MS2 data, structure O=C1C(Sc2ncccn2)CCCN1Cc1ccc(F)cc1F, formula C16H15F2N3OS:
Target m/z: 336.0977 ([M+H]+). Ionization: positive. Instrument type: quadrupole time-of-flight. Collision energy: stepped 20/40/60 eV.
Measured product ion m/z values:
{"mz_values": [101.0207, 107.0299, 127.0364, 137.0174, 165.0125, 176.0828, 177.0904, 193.0439, 302.1112, 303.1185, 336.0985], "intensity_values": [4, 3, 100, 5, 7, 4, 8, 3, 3, 15, 90]}
Collision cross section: 171.2
